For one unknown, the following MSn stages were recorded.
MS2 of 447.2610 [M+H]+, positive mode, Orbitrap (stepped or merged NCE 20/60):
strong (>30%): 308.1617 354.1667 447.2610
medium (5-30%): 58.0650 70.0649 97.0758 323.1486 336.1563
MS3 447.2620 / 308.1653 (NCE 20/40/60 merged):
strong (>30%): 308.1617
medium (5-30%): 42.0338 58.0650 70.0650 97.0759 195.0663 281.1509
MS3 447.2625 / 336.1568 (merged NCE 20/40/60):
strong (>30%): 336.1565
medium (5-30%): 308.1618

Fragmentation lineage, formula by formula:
C24H31N8O+, minus C7H13N gives C17H18N7O+
Q: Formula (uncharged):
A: C24H30N8O
Q: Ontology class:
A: Diazinanes / Piperazines
Q: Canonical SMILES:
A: CN1CCN(c2ccc(Nc3ncc4cc5n(c4n3)C3(CCCCC3)CNC5=O)nc2)CC1
Q: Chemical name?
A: Trilaciclib
